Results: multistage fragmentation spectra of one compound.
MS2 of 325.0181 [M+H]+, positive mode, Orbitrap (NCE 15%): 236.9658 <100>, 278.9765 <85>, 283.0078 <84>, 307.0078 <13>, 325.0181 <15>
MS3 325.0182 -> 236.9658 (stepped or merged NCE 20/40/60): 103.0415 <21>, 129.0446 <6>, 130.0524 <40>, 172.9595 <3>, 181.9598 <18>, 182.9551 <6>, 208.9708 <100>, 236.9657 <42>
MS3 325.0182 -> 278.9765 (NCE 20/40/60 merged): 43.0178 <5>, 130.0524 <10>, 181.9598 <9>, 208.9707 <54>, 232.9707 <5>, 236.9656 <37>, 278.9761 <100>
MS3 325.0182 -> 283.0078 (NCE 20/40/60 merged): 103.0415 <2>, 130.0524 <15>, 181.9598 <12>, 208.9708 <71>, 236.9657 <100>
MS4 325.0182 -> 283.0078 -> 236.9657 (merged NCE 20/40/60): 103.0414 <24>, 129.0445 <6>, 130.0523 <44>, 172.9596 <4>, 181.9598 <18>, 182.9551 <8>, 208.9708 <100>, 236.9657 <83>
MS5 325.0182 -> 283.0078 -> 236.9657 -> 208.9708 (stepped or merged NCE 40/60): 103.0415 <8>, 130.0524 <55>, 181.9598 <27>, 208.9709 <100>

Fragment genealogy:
C13H14BrN2O3+ -(C4H8O2)-> C9H6BrN2O+
C13H14BrN2O3+ -(C2H6O)-> C11H8BrN2O2+
C13H14BrN2O3+ -(C2H2O)-> C11H12BrN2O2+ -(C2H6O)-> C9H6BrN2O+ -(CO)-> C8H6BrN2+
Q: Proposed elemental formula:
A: C13H13BrN2O3
Q: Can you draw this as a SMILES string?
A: CCOC(=O)c1[nH]c2ccc(Br)cc2c1NC(C)=O
Q: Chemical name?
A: ethyl 3-(acetylamino)-5-bromo-1H-indole-2-carboxylate
